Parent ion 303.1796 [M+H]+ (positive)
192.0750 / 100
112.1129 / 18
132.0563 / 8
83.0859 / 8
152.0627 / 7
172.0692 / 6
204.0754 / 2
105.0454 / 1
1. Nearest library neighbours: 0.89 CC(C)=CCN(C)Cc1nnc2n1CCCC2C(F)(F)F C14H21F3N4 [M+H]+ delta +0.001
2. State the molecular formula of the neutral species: C14H21F3N4
3. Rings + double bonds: 5
4. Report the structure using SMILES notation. n1nc2n(c1CNC1CCCCC1)CCCC2C(F)(F)F
5. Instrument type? Bruker timsTOF Pro 2
6. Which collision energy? 40 eV
7. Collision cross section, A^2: 169.3
